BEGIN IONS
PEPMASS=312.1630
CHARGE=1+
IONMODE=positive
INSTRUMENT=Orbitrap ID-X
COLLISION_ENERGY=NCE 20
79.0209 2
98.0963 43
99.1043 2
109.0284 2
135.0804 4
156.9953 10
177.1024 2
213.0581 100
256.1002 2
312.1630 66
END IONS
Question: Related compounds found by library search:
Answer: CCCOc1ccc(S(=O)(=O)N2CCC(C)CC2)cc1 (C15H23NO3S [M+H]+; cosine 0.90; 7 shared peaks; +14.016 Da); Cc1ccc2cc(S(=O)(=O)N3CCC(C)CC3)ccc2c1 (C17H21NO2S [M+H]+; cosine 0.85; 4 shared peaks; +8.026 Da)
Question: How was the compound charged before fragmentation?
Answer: [M+H]+
Question: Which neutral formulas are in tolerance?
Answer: C16H25NO3S (+0.7 ppm), C9H25N7OS2 (-1.5 ppm), C13H26FNO4S (-3.0 ppm), C11H20F3N5O2 (-3.8 ppm); 12 CHNOPSFCl formulas within 5 ppm
Question: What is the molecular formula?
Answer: C16H25NO3S
Question: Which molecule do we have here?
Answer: 1-((4-butoxyphenyl)sulfonyl)azepane
Question: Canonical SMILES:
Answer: c1cc(OCCCC)ccc1S(=O)(=O)N1CCCCCC1
